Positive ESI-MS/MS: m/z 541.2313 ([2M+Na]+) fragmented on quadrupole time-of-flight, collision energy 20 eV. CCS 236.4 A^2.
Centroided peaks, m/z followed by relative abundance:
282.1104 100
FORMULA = C15H17NO3
